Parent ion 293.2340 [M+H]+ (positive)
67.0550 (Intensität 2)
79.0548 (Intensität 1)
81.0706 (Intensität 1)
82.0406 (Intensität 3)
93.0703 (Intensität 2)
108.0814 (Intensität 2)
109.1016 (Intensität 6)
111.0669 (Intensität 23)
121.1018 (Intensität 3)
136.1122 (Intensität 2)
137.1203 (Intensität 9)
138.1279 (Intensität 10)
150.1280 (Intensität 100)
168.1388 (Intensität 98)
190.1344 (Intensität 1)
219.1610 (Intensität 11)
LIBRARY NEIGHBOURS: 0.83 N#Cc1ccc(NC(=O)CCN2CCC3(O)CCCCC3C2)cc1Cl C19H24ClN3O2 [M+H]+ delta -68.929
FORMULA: C16H28N4O
FRAGMENTS: 168.1388 C10H18NO+, 150.1280 C10H16N+, 111.0669 C4H7N4+
SMILES: C12CCCCC1(O)CCN(Cc1ncnn1C(C)(C)C)C2
INSTRUMENT: Bruker timsTOF Pro 2
COLLISION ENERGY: 40 eV
CCS: 174.2
